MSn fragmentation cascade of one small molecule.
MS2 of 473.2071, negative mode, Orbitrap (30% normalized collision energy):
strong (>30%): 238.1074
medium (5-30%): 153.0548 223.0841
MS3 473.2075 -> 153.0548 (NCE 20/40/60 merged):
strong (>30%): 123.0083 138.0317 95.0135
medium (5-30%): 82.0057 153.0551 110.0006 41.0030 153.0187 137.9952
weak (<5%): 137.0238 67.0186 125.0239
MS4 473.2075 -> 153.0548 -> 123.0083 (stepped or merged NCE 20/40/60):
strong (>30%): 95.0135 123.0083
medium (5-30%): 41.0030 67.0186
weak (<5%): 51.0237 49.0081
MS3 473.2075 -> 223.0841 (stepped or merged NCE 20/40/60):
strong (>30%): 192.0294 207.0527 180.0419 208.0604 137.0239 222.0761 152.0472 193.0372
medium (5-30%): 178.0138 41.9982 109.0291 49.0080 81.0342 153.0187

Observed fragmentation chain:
C28H29N2O5- -(C20H20N2O2)-> C8H9O3- -(C2H6)-> C6H3O3-
C28H29N2O5- -(C17H16NO)-> C11H13NO4-
adduct	[M-H]-
formula	C28H30N2O5
smiles	CCN(C(=O)c1cc(OC)c(OC)c(OC)c1)C(c1ccc(OC)cc1)c1c[nH]c2ccccc12
